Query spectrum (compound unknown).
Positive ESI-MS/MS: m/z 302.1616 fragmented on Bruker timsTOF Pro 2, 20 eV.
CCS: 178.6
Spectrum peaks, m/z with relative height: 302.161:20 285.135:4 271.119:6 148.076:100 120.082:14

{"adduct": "[M+H]+", "neutral_mass": "301.1539", "precursor_ion": "C15H20N5O2+", "fragments": "271.119 C14H15N4O2+, 148.076 C9H10NO+, 120.082 C8H10N+", "neutral_losses": "CH5N (methylamine) to 271.119", "formula": "C15H19N5O2", "rdbe": "9", "groups": "amide, benzene ring", "smiles": "CCCc1nc(C(N)=O)nn1Cc1ccc(C(=O)NC)cc1"}
